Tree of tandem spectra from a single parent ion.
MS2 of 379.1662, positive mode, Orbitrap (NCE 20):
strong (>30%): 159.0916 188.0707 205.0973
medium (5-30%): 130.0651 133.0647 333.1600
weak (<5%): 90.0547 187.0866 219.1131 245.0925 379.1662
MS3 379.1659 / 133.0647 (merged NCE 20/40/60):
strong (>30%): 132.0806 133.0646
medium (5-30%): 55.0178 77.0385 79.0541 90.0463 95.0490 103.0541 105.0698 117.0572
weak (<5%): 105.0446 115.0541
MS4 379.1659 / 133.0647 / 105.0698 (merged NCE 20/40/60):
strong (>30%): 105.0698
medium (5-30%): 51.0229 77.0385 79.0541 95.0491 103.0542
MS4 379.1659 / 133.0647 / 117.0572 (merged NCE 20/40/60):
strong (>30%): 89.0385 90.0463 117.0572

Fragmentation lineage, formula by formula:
C22H23N2O4+, minus C13H14N2O3 gives C9H9O+, minus CO gives C8H9+
{"adduct": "[M+H]+", "formula": "C22H22N2O4", "class": "Organic acids and derivatives > Carboxylic acids and derivatives", "smiles": "O=C(CCc1ccc2c(c1)CCO2)NC(Cc1c[nH]c2ccccc12)C(=O)O"}
